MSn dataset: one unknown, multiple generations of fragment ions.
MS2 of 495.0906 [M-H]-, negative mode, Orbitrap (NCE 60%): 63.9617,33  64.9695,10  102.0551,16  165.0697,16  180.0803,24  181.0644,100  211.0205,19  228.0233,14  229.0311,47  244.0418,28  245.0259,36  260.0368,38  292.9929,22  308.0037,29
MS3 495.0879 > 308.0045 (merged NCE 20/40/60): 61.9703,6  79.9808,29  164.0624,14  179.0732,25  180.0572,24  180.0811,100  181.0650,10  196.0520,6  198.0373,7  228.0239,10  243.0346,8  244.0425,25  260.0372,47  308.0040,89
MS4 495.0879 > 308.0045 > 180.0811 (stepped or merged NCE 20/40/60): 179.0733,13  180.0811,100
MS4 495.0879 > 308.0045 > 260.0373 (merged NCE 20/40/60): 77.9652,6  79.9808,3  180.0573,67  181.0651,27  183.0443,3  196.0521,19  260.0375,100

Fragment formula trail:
C21H23N2O8S2- -(C8H13NO4)-> C13H10NO4S2- -(OS)-> C13H10NO3S-
FORMULA	C21H24N2O8S2
SMILES	CCC(NS(=O)(=O)c1ccc2c(c1)Cc1cc(S(=O)(=O)NC(CC)C(=O)O)ccc1-2)C(=O)O
